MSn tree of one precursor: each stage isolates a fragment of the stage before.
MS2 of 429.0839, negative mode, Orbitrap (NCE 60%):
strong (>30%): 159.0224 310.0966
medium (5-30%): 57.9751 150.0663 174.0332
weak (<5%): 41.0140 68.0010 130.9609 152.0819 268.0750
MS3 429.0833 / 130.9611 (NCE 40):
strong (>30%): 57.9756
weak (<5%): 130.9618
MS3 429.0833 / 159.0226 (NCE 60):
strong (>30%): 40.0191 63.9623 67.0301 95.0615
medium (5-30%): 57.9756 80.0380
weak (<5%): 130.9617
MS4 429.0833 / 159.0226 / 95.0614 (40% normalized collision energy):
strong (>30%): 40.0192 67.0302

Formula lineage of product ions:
C15H21N6O3S3-, minus C13H20N3O3S gives C2HN3S2-
C15H21N6O3S3-, minus C10H14N4OS2 gives C5H7N2O2S-, minus O2S gives C5H7N2-
Adduct: [M-H]-. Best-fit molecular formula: C15H22N6O3S3. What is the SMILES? c1(S(=O)(=O)N2CCC(C(=O)Nc3nnc(SCC)s3)CC2)cn(CC)cn1. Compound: 1-[(1-ETHYL-1H-IMIDAZOL-4-YL)SULFONYL]-N-[5-(ETHYLSULFANYL)-1,3,4-THIADIAZOL-2-YL]PIPERIDINE-4-CARBOXAMIDE.
